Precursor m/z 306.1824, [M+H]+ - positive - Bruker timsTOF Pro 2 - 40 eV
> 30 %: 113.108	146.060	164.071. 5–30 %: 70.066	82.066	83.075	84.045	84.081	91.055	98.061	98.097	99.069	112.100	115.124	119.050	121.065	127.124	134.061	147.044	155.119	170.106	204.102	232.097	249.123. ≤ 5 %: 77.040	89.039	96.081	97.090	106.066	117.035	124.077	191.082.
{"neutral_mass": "305.1739", "precursor_ion": "C16H24N3O3+", "fragments": "164.071 C9H10NO2+, 146.060 C9H8NO+, 113.108 C6H13N2+", "formula": "C16H23N3O3", "rdbe": "7", "groups": "amide; secondary amine; benzene ring; piperazine", "name": "2-{4-[2-(3,5-dimethylpiperazin-1-yl)-2-oxoethoxy]phenyl}acetamide", "smiles": "CC1CN(C(=O)COc2ccc(CC(N)=O)cc2)CC(C)N1"}
